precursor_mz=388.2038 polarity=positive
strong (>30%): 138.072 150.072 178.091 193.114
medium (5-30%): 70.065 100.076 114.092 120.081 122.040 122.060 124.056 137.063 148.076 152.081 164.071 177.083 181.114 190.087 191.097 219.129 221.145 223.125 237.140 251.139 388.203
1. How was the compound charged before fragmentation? [M+H]+
2. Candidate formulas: C23H30ClNO2 (0.0 ppm), C21H26FN3O3 (+1.8 ppm), C11H24F3N9O3 (+2.8 ppm), C14H31FN3O6P (+7.9 ppm); 73 CHNOPSFCl formulas within 10 ppm
3. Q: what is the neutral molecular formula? C21H26FN3O3
4. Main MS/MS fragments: 193.114 C11H14FN2+, 178.091 C10H11FN2+, 150.072 C9H9FN+
5. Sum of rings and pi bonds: 10
6. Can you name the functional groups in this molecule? amide, alcohol, tertiary amine, aniline nitrogen, benzene ring, piperazine, aryl fluoride
7. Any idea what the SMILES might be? C(C(O)COc1ccc(NC(C)=O)cc1)N1CCN(c2ccccc2F)CC1
8. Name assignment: N-(4-{3-[4-(2-fluorophenyl)piperazin-1-yl]-2-hydroxypropoxy}phenyl)acetamide
9. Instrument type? Bruker timsTOF Pro 2
10. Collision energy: 40 eV
11. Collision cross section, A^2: 197.5
